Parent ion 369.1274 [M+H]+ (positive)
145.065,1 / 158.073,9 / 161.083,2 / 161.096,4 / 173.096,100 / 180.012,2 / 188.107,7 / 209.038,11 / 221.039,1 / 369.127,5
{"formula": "C20H20N2O3S", "fragments": "209.038 C9H9N2O2S+, 173.096 C12H13O+, 158.073 C11H10O+", "smiles": "C12(CC1)CN(S(=O)(=O)c1cccc(C)c1C#N)Cc1ccc(OC)cc12", "instrument": "Bruker timsTOF Pro 2", "collision_energy": "20 eV", "ccs": "182.2"}
